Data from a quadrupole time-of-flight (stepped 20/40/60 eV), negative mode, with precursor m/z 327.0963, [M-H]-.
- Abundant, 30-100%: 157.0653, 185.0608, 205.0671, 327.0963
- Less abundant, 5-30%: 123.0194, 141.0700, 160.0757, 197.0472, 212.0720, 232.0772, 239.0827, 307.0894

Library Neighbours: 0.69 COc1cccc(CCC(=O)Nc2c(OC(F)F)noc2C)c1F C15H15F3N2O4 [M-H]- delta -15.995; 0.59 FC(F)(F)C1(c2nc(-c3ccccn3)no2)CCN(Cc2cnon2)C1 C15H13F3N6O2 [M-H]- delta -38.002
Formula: C15H15F3N2O3
Fragments: 307.0894 C15H13F2N2O3-; 239.0827 C14H11N2O2-; 160.0757 C10H10NO-
Neutral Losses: FH (hydrogen fluoride) to 307.0894
Groups: amide, benzene ring, aryl fluoride
Name: N-[3-(difluoromethoxy)-5-methyl-1,2-oxazol-4-yl]-3-(2-fluorophenyl)butanamide
Smiles: Cc1onc(OC(F)F)c1NC(=O)CC(C)c1ccccc1F
